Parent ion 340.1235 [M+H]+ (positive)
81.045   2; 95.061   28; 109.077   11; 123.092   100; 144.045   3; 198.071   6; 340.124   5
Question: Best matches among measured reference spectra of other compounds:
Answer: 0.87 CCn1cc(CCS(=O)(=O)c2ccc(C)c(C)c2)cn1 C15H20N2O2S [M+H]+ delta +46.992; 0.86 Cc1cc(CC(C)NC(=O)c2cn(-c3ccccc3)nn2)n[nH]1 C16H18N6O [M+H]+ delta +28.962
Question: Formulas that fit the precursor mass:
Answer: C14H24ClFNO3P (-1.2 ppm), C12H12F3N9 (-1.6 ppm), C17H17N5OS (+2.5 ppm), C16H21NO5S (+6.4 ppm); 64 CHNOPSFCl formulas within 10 ppm
Question: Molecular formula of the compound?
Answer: C17H17N5OS
Question: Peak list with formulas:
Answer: 123.092 C7H11N2+, 109.077 C6H9N2+, 95.061 C5H7N2+
Question: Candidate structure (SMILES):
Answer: CCn1nccc1CCSc1nnc(-c2c[nH]c3ccccc23)o1
Question: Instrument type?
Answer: Bruker timsTOF Pro 2
Question: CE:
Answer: 20/40/60 eV combined
Question: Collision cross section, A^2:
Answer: 181.2
